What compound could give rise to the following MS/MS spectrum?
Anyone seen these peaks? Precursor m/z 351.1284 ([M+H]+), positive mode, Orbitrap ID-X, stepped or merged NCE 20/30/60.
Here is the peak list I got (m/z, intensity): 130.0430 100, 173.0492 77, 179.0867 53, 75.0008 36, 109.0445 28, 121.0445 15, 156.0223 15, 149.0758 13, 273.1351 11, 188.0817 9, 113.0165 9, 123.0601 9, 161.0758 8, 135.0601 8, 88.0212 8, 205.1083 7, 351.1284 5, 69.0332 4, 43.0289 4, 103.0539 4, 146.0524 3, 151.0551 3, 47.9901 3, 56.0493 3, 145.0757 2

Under [M+H]+, neutral M equals 351.1284 - 1.0073 = 350.1211 Da.
Formula: C16H19FN4O2S, -0.4 ppm, RDBE 9 (one of 44 candidates at 5 ppm).
Fragments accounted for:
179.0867 C11H12FO+, loss of C5H8N4OS
173.0492 C5H9N4OS+, loss of C11H11FO
130.0430 C4H8N3S+, loss of C12H12FNO2
121.0445 C8H6F+, loss of C8H14N4O2S
109.0445 C7H6F+, loss of C9H14N4O2S; fluorobenzyl
Structural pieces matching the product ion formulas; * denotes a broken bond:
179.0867 *C1(c2ccc(F)cc2)CCOCC1
173.0492 *NC(=O)Nc1nnc(CC)s1
130.0430 *Nc1nnc(CC)s1
These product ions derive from c1(NC(=O)NC2(c3ccc(F)cc3)CCOCC2)nnc(CC)s1, molecular formula C16H19FN4O2S.
